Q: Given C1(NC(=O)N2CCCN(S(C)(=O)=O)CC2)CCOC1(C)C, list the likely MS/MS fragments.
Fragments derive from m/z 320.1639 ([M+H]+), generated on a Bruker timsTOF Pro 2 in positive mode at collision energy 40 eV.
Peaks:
**strong, above 30% of base peak** 101.108, 126.080, 179.086, 205.065
**medium, 5-30%** 70.066, 81.070, 99.056, 99.092, 127.087, 136.043, 177.034, 181.082
CCS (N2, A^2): 164.6
